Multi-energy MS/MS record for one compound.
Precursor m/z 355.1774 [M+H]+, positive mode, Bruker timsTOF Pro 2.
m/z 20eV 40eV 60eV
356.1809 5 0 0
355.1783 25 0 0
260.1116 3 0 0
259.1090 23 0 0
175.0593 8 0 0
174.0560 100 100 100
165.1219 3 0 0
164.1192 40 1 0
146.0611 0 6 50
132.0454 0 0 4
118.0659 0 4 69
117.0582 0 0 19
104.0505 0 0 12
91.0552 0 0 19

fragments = 259.1090 C14H15N2O3+, 174.0560 C10H8NO2+, 164.1192 C9H14N3+, 146.0611 C9H8NO+, 118.0659 C8H8N+, 117.0582 C8H7N+, 104.0505 C7H6N+, 91.0552 C7H7+
formula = C19H22N4O3
smiles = Cc1nn(C)cc1C1OCCC1NC(=O)c1ccc2c(c1)CCC(=O)N2
name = N-[(2R,3S)-2-(1,3-dimethyl-1H-pyrazol-4-yl)oxolan-3-yl]-2-oxo-1,2,3,4-tetrahydroquinoline-6-carboxamide
